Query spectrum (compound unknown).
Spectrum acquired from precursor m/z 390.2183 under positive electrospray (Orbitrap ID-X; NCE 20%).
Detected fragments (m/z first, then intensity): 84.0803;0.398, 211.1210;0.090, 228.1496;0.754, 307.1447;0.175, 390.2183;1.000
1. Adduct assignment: [M+H]+
2. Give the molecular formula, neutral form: C24H27N3O2
3. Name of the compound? R-IMPP
4. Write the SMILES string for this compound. COc1ccc(CCC(=O)N(c2nccc3ccccc23)C2CCCNC2)cc1
